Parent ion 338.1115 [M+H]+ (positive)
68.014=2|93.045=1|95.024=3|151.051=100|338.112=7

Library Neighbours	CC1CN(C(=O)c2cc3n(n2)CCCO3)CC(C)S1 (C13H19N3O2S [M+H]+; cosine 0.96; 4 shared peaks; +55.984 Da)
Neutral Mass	337.1038
Formula	C16H14F3N3O2
Fragments	151.051 C7H7N2O2+
Smiles	c1cc2c(c(C(F)(F)F)c1)CCN2C(=O)c1cc2n(n1)CCCO2
Instrument	Bruker timsTOF Pro 2
Collision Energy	stepped 20/40/60 eV
Ccs	170.7
